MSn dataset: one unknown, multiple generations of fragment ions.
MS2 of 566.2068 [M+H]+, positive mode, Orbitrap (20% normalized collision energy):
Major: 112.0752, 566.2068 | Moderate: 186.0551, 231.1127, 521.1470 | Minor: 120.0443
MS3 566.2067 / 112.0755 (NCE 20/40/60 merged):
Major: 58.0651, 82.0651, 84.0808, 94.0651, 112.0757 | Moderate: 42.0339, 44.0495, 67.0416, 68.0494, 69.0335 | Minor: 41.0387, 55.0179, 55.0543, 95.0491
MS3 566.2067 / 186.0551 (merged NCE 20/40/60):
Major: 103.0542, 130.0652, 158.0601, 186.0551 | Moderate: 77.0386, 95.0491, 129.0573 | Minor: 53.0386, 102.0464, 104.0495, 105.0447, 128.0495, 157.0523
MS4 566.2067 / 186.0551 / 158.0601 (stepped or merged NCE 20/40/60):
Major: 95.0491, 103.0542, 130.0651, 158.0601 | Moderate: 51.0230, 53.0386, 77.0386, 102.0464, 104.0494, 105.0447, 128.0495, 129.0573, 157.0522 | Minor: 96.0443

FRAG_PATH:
C31H29ClN7O2+, minus C25H19ClN6O gives C6H10NO+
C31H29ClN7O2+, minus C20H21ClN6 gives C11H8NO2+, minus CO gives C10H8NO+
1. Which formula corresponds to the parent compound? C31H28ClN7O2
2. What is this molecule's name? THZ1
3. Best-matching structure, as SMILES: c1[nH]c2ccccc2c1-c1nc(Nc2cccc(NC(=O)c3ccc(NC(=O)C=CCN(C)C)cc3)c2)ncc1Cl
